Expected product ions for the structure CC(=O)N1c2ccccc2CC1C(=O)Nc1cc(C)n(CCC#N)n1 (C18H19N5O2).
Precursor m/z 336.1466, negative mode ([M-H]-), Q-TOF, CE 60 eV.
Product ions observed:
96.0558 100 C4H6N3-
116.0501 37 C8H6N-
122.0364 14 C5H4N3O-
144.0451 13 C9H6NO-
CCS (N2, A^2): 201.3
